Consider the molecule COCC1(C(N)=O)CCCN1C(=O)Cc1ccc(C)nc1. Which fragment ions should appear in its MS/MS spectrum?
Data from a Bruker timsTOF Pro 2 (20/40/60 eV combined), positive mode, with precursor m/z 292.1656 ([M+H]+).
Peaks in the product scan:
292.167[31] C15H22N3O3+;
275.140[3] C15H19N2O3+;
260.140[8] C14H18N3O2+;
247.145[33] C14H19N2O2+;
159.113[6] C7H15N2O2+;
134.061[53] C8H8NO+;
114.092[100] C6H12NO+;
106.066[17] C7H8N+;
82.066[11] C5H8N+;
79.055[4] C6H7+;
77.039[5] C6H5+
